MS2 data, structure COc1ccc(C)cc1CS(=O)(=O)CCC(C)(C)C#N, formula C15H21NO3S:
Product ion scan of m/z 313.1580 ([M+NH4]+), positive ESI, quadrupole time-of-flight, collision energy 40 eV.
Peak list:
77.0401;5% = C6H5+
79.0557;8% = C6H7+
103.0550;7% = C8H7+
105.0709;100% = C8H9+
107.0866;8% = C8H11+
135.0813;87% = C9H11O+
